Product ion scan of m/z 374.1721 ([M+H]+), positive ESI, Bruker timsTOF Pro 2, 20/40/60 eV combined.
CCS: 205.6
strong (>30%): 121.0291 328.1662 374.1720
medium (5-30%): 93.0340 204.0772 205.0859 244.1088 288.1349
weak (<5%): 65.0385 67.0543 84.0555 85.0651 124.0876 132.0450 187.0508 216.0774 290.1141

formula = C19H23N3O5
smiles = CC(C)(C(=O)O)n1cc(NC(=O)c2ccc(OC3CCOCC3)cc2)cn1
